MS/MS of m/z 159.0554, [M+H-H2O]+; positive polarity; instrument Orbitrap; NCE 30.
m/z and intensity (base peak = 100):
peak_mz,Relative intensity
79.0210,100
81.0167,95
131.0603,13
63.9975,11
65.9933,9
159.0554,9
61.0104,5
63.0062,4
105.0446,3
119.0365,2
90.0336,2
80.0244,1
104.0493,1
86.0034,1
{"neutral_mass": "176.0586", "formula": "C9H8N2O2", "rdbe": "7", "groups": "carboxylic acid; pyridine; imidazole", "smiles": "Cc1nc(C(=O)O)c2ccccn12"}
